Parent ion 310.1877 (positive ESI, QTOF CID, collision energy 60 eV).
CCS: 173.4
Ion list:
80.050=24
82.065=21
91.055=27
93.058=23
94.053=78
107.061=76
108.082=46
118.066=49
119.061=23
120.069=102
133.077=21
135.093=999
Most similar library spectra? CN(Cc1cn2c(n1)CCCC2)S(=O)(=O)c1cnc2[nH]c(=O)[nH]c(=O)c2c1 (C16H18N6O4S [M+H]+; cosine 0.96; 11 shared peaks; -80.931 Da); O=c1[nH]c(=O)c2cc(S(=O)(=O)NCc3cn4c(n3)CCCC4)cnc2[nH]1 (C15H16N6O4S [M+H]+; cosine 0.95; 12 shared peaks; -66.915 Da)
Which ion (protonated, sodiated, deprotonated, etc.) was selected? [M+H]+
State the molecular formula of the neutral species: C14H23N5O3
Parent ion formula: C14H24N5O3+
Write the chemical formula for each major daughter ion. 135.093 C8H11N2+; 120.069 C7H8N2+; 94.053 C5H6N2+
Best-matching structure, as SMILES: CCOC(=O)NCCNC(=O)NCc1cn2c(n1)CCCC2
